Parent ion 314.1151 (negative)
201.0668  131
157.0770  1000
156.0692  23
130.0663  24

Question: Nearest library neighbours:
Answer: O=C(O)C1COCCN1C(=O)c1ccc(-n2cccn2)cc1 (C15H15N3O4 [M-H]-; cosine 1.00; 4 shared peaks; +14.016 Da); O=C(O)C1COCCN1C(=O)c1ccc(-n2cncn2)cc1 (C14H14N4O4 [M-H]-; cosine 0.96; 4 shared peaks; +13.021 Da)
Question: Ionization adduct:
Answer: [M-H]-
Question: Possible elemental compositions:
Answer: C16H17N3O4 (+1.5 ppm), C10H26N3O2PS2 (+6.3 ppm), C15H20F2NO2P (+7.6 ppm); 42 CHNOPSFCl formulas within 10 ppm
Question: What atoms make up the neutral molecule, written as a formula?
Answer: C16H17N3O4
Question: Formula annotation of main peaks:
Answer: 157.0770 C10H9N2-
Question: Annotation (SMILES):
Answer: Cc1cc(C(=O)N2CCOCC2C(=O)O)ccc1-n1cccn1
Question: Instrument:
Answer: Bruker timsTOF Pro 2
Question: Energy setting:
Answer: 40 eV
Question: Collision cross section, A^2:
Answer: 181.0
